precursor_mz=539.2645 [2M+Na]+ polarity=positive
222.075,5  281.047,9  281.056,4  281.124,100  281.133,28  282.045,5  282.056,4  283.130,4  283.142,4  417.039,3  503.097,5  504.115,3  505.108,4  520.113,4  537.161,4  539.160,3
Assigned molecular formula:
C15H18N2O2
Which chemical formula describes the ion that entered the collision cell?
C30H36N4NaO4+
Instrument:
Bruker timsTOF Pro 2
CE:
20 eV
CCS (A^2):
216.1
